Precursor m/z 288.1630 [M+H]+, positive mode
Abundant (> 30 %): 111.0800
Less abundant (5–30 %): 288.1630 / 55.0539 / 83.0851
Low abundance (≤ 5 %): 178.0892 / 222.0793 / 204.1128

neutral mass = 287.1555
formula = C14H25NO3S
fragments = 178.0892 C7H16NO2S+; 111.0800 C7H11O+; 83.0851 C6H11+; 55.0539 C4H7+
rdbe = 3
groups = amide, sulfone
smiles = CCCC1(C(=O)N2CCCC(S(C)(=O)=O)CC2)CC1
instrument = Orbitrap ID-X
collision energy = NCE 20%
